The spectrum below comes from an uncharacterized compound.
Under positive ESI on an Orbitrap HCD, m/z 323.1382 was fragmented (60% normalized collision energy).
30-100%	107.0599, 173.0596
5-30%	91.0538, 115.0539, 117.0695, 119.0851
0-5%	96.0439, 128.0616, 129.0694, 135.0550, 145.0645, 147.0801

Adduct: [M+H]+
Formula: C19H18N2O3
Smiles: Cc1ccc2oc(C(=O)Nc3ccc(NC(C)=O)cc3)c(C)c2c1
